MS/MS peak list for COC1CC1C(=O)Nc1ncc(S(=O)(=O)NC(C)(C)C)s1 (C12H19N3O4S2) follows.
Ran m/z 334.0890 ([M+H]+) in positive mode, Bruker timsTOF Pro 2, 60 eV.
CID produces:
101.018:12[C3H5N2S+] 110.007:42 111.014:37 137.019:56 138.025:100[C6H6N2S+] 139.034:12[C6H7N2S+] 179.991:27 218.006:41[C6H8N3O2S2+]
